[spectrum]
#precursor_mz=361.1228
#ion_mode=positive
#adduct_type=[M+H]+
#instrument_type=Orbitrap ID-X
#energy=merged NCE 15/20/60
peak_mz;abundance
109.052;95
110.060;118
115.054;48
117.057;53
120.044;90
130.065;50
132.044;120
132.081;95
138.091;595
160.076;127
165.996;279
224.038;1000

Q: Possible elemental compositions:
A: C18H18ClFN4O (+0.6 ppm), C9H19F6N4O2P (+1.5 ppm), C18H20N2O4S (+3.2 ppm), C14H20N2O9 (-3.8 ppm), C10H16F4N6O4 (-3.9 ppm); 55 CHNOPSFCl formulas within 5 ppm
Q: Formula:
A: C18H20N2O4S
Q: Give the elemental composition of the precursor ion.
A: C18H21N2O4S+
Q: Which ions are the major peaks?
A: 224.038 C10H10NO3S+, 165.996 C7H4NO2S+, 138.091 C8H12NO+, 132.044 C8H6NO+, 110.060 C6H8NO+
Q: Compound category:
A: Benzene and substituted derivatives / Anilides
Q: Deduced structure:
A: N(c1ccccc1C(=O)Nc1ccccc1OCC)S(=O)(=O)C1CC1
